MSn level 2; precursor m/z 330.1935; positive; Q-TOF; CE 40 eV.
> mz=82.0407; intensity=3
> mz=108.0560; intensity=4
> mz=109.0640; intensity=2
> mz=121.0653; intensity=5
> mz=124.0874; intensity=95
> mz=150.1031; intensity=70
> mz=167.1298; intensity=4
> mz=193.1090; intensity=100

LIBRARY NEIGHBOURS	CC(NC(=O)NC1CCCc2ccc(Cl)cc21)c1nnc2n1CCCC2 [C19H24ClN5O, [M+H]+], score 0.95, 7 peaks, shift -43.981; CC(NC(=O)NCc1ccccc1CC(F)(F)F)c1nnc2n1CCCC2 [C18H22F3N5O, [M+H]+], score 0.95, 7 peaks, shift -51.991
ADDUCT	[M+H]+
FORMULA	C17H23N5O2
FRAGMENTS	193.1090 C9H13N4O+; 167.1298 C8H15N4+; 150.1031 C8H12N3+; 124.0874 C6H10N3+; 121.0653 C8H9O+
RDBE	9
GROUPS	phenol; urea; benzene ring
SMILES	CC(NC(=O)NC(C)c1nnc2n1CCCC2)c1cccc(O)c1
